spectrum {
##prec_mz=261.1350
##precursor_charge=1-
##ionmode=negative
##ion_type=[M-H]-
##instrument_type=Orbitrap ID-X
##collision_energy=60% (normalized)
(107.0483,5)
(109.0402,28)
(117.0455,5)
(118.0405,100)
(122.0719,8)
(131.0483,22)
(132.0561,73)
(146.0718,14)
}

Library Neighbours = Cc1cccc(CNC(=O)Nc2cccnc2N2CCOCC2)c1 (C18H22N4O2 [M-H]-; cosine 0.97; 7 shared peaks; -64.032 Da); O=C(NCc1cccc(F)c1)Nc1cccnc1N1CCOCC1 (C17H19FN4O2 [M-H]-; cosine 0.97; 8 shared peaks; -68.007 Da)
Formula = C13H18N4O2
Fragments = 146.0718 C8H8N3-, 132.0561 C7H6N3-, 131.0483 C7H5N3-, 122.0719 C6H8N3-, 118.0405 C6H4N3-, 117.0455 C7H5N2-, 107.0483 C5H5N3-
Name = 3-cyclopropyl-1-[2-(morpholin-4-yl)pyridin-3-yl]urea
Smiles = O=C(Nc1cccnc1N1CCOCC1)NC1CC1
